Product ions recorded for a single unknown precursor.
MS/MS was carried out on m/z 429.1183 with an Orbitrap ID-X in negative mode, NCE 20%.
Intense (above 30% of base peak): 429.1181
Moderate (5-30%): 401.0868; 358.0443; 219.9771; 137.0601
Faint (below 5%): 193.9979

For [M-H]- the neutral molecule weighs 429.1183 + 1.0073 = 430.1256.
Of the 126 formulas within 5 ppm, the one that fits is C20H22ClF3N2O3 (-3.6 ppm, RDBE 9).
Subformula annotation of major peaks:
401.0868 C18H17ClF3N2O3-, loss of ethylene (C2H4)
219.9771 C8H2ClF3NO-, loss of C12H19NO2
137.0601 C8H9O2-, loss of C12H12ClF3N2O
These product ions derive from CCOc1cccc(OCCN(C)C)c1C(=O)Nc1ccc(Cl)c(C(F)(F)F)c1, molecular formula C20H22ClF3N2O3.
